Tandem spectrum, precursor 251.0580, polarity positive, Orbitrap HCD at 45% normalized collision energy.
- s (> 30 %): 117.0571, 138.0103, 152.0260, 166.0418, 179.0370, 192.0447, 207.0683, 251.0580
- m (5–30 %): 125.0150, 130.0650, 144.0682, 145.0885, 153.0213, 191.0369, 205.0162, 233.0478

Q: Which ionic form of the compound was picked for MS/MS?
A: [M+H]+
Q: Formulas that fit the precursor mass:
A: C12H11ClN2O2 (-0.7 ppm), C9H14O6S (-1.5 ppm), C7H12Cl2N6 (+2.7 ppm), C8H9F3N4S (+2.9 ppm); 14 CHNOPSFCl formulas within 5 ppm
Q: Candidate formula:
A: C12H11ClN2O2
Q: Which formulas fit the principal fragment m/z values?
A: 207.0683 C11H12ClN2+; 205.0162 C10H6ClN2O+; 192.0447 C10H9ClN2+; 191.0369 C10H8ClN2+; 179.0370 C9H8ClN2+
Q: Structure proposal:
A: CCc1c(C(=O)O)cnn1-c1ccc(Cl)cc1
